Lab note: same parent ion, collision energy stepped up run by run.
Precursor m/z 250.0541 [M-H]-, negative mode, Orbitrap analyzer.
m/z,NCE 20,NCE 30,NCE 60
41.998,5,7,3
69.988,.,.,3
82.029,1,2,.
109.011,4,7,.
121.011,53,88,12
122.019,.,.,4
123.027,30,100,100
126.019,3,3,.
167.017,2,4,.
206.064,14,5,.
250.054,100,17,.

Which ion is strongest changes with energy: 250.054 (C12H12NO3S-) at the low end, 123.027 (C7H7S-) at the high end.
Write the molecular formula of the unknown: C12H13NO3S. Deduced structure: c12sc(C(=O)NC3(C(=O)O)CC3)cc1CCC2.
